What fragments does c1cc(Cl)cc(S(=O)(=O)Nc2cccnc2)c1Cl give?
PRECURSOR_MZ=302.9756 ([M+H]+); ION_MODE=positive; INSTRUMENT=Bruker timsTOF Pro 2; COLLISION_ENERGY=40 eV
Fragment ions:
Peak m/z: 67.042,93.045,94.053
intensity: 18,6,100
assignment: -,C5H5N2+,C5H6N2+
CCS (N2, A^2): 164.4
